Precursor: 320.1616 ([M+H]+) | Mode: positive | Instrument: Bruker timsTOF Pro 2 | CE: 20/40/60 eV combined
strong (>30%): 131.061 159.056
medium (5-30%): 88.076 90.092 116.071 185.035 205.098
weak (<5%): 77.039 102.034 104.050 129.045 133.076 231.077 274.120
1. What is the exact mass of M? 319.1532
2. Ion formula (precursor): C16H22N3O4+
3. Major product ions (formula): 205.098 C11H13N2O2+; 159.056 C9H7N2O+; 131.061 C8H7N2+
4. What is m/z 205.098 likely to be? C11H13N2O2+
5. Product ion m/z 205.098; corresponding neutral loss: C5H9NO2
6. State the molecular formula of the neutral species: C16H21N3O4
7. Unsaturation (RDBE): 8
8. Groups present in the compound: ester; alcohol; urea; benzene ring; indole
9. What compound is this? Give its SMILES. C(C)OC(=O)c1[nH]c2ccccc2c1NC(=O)N(CC)CCO
